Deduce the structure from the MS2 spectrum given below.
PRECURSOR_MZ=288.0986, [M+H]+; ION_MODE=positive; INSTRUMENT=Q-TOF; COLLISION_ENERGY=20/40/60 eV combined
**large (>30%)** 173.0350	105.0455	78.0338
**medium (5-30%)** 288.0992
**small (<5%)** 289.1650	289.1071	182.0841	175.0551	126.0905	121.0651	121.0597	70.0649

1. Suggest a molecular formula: C14H13N3O4
2. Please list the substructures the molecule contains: carboxylic acid; amide; pyridine; pyrrolidine; pyrimidine
3. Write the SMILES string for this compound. O=C(O)C1CCCN1C(=O)c1cnc2ccccn2c1=O
4. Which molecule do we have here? (2R)-1-{4-oxo-4H-pyrido[1,2-a]pyrimidine-3-carbonyl}pyrrolidine-2-carboxylic acid
